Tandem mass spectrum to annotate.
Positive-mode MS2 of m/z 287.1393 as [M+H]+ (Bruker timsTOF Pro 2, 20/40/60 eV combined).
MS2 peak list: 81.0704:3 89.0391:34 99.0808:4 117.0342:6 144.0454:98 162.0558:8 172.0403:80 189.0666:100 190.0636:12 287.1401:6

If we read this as [M+H]+, the neutral should be 287.1393 - 1.0073 = 286.1320 Da.
Against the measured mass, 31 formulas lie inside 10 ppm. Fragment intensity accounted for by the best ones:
C7H20FN6O3P +0.6 ppm, 90%
C16H18N2O3 +1.0 ppm, 100%
C11H19ClN6O +4.0 ppm, 66%
C9H15FN8O2 +6.4 ppm, 68%
C16H18N2O3 is favoured by the fragmentation data (+1.0 ppm; RDBE 9).
Major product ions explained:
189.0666 C10H9N2O2+, loss of C6H10O
172.0403 C10H6NO2+, loss of C6H13NO
144.0454 C9H6NO+, loss of C7H13NO2
99.0808 C6H11O+, loss of C10H8N2O2
81.0704 C6H9+, loss of C10H10N2O3
Portions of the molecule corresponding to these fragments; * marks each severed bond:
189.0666 *NC(=O)c1cc2ccccc2c(=O)[nH]1
172.0403 *C(=O)c1cc2ccccc2c(=O)[nH]1
144.0454 *c1cc2ccccc2c(=O)[nH]1
99.0808 *C1(C)CCOCC1
Best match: CC1(NC(=O)c2cc3ccccc3c(=O)[nH]2)CCOCC1 [C16H18N2O3]
